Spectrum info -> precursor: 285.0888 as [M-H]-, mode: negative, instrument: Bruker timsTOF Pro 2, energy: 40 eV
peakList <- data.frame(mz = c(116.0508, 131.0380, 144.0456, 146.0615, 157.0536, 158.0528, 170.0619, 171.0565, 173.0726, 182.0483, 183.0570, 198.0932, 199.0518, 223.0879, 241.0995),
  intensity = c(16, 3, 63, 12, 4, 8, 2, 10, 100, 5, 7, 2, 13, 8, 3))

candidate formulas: C16H10N6 (-2.2 ppm), C15H14N2O4 (+2.5 ppm), C14H19ClO4 (-3.9 ppm), C13H19FN2S2 (-4.5 ppm), C10H20FO6P (-7.3 ppm); 39 CHNOPSFCl formulas within 10 ppm
formula: C15H14N2O4
fragments: 199.0518 C11H7N2O2-, 173.0726 C10H9N2O-, 146.0615 C9H8NO-, 144.0456 C9H6NO-, 116.0508 C8H6N-
groups: carboxylic acid, amide, benzene ring, pyridine
smiles: O=C(O)C1CC1C(=O)NCc1cc(=O)[nH]c2ccccc12
